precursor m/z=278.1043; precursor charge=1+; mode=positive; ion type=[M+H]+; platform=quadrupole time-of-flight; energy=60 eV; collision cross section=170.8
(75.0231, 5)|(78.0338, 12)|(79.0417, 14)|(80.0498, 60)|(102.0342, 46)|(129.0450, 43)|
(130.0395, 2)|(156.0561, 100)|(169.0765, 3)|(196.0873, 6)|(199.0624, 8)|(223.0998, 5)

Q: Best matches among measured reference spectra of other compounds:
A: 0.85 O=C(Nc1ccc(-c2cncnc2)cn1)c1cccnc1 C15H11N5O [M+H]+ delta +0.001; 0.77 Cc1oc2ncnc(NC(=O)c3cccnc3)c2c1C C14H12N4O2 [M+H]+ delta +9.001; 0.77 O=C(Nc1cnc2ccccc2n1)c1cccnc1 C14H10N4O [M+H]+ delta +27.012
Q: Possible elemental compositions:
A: C8H17F2NO7 (-1.0 ppm), C7H13ClFN9 (+1.4 ppm), C15H11N5O (+2.4 ppm), C11H16FNO6 (+3.1 ppm); 24 CHNOPSFCl formulas within 10 ppm
Q: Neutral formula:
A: C15H11N5O
Q: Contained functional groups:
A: amide; pyridine; pyrimidine
Q: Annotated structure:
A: O=C(Nc1ccc(-c2cncnc2)cn1)c1ccncc1
